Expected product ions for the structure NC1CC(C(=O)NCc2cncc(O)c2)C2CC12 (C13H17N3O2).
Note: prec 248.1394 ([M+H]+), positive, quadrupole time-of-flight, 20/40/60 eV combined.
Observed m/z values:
**Minor (0-5%)** 79.0546,125.0718
**Intermediate (5-30%)** 80.0503,81.0704,151.0511,188.1076,248.1399
**Dominant (30-100%)** 108.0451,231.1133
CCS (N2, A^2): 164.9
